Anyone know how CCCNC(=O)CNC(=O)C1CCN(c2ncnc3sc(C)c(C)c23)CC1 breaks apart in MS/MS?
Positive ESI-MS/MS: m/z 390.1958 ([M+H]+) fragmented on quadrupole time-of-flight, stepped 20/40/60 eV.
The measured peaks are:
strong (>30%): 192.060 [C9H10N3S+] 274.102 [C14H16N3OS+] 390.198 [C19H28N5O2S+]
medium (5-30%): 163.034 [C8H7N2S+] 218.076 [C11H12N3S+] 246.107 [C13H16N3S+] 303.129 [C15H19N4OS+]
weak (<5%): 180.061 [C8H10N3S+] 244.092 [C13H14N3S+] 256.091 [C14H14N3S+] 331.124 [C16H19N4O2S+]
Ion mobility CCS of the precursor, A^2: 189.7
